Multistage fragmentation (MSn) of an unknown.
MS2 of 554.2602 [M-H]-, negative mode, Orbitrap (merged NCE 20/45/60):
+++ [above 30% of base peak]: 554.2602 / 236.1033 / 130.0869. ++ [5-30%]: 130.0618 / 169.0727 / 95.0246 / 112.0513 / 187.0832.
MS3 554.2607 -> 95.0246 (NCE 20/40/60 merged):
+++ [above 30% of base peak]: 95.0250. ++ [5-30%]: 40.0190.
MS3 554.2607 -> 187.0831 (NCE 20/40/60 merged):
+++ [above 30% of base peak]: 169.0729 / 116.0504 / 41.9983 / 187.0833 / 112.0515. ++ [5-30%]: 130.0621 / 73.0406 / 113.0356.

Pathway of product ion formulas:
C28H36N5O7- -(C24H33N3O6)-> C4H3N2O-
C28H36N5O7- -(C22H25NO4)-> C6H11N4O3-
{"formula": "C28H37N5O7", "class": "Organic acids and derivatives > Carboxylic acids and derivatives > Amino acids, peptides, and analogues", "smiles": "CC(C)CC(NC(=O)C(Cc1ccccc1)NC(=O)CNC(=O)CNC(=O)C(N)Cc1ccc(O)cc1)C(=O)O", "name": "Leu-enkephalin", "reported_from": "Mytilus edulis"}
